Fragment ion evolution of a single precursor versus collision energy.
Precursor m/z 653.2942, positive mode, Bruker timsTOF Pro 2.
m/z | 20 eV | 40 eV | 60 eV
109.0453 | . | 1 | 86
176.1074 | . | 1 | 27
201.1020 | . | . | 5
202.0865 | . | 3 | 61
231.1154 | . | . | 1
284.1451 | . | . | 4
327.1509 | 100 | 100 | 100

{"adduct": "[2M+H]+", "fragments": "202.0865 C12H12NO2+, 176.1074 C11H14NO+, 109.0453 C7H6F+", "formula": "C19H19FN2O2", "smiles": "O=C(NCc1ccccc1F)c1ccc(N2CCCCC2=O)cc1"}
